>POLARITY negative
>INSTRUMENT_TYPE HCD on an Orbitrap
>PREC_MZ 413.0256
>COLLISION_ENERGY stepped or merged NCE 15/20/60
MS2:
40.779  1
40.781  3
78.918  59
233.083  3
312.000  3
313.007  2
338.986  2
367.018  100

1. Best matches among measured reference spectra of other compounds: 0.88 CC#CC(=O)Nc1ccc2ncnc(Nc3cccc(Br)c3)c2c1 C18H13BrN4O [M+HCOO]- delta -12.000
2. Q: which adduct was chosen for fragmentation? [M+HCOO]-
3. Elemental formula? C17H13BrN4O
4. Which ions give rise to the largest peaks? 367.018 C17H12BrN4O-, 233.083 C14H9N4-, 78.918 Br-
5. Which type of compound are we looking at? Diazanaphthalenes / Benzodiazines
6. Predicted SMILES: C=CC(=O)Nc1ccc2ncnc(Nc3cccc(Br)c3)c2c1
7. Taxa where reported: Homo sapiens
